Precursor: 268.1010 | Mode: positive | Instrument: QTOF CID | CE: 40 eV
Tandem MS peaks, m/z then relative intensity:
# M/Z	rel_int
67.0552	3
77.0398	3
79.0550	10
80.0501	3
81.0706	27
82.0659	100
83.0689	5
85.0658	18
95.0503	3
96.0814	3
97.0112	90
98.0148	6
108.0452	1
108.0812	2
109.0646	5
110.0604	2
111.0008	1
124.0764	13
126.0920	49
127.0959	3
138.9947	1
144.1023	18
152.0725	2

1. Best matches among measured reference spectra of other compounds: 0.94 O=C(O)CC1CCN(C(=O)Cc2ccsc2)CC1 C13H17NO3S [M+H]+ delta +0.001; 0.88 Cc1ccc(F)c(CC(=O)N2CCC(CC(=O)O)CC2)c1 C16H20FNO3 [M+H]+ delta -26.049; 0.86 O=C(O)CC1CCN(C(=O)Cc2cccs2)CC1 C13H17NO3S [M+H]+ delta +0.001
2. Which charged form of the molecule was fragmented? [M+H]+
3. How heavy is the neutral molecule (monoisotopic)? 267.0929
4. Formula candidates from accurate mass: C13H17NO3S (+3.0 ppm), C9H16F2N3O2P (-4.1 ppm), C7H18N5O2PS (+6.9 ppm), C10H21NO3S2 (-9.6 ppm); 17 CHNOPSFCl formulas within 10 ppm
5. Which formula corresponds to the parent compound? C13H17NO3S
6. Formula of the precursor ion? C13H18NO3S+
7. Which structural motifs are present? carboxylic acid; amide; pyrrolidine; thiophene
8. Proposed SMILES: OC(=O)CCC1CCN(C(=O)Cc2ccsc2)C1
